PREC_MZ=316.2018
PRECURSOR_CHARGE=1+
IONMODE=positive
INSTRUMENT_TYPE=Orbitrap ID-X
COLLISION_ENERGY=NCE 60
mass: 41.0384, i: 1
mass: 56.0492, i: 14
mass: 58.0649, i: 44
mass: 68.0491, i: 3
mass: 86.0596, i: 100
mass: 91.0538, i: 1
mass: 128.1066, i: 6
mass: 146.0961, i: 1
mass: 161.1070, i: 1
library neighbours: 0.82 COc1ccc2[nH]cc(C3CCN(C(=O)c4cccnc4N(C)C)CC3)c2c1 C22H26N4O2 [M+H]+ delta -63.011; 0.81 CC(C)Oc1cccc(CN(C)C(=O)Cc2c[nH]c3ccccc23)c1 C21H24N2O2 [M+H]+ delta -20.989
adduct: [M+H]+
neutral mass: 315.1947
candidate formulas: C18H25N3O2 (-0.5 ppm), C9H27FN7O2P (-0.8 ppm), C15H29ClF3N (+1.5 ppm), C13H25F4N3O (+3.6 ppm), C15H26FN3O3 (-4.1 ppm); 11 CHNOPSFCl formulas within 5 ppm
formula: C18H25N3O2
rdbe: 8
smiles: CC(C)c1ccc(-c2noc(C3CN(C(C)C)CCO3)n2)cc1
